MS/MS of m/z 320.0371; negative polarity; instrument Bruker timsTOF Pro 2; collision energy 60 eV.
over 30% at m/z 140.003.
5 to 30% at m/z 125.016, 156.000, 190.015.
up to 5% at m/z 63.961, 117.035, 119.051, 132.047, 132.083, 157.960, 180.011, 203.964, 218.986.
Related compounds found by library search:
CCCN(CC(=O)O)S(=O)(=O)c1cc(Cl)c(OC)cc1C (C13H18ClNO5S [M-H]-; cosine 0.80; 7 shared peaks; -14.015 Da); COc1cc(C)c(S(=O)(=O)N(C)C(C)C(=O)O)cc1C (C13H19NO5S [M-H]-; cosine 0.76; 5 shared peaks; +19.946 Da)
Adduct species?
[M-H]-
Formula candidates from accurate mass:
C12H16ClNO5S (+1.9 ppm), C11H16NO6PS (+2.4 ppm), C12H10F3NO6 (-5.1 ppm), C13H8F5NO3 (+6.0 ppm), C8H7ClF3N9 (-6.6 ppm); 81 CHNOPSFCl formulas within 10 ppm
Composition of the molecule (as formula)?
C12H16ClNO5S
Connectivity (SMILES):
COc1cc(C)c(S(=O)(=O)N(C)C(C)C(=O)O)cc1Cl
Compound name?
2-(N-methyl-5-chloro-4-methoxy-2-methylbenzenesulfonamido)propanoic acid
